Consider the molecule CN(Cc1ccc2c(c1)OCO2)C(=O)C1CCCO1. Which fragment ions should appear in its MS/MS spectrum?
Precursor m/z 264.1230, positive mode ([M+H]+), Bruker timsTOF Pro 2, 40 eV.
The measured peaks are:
tall (>30%)	135.045 [C8H7O2+]
medium (5-30%)	77.039 [C6H5+] 105.034 [C7H5O+]
short (<5%)	79.054 [C6H7+]
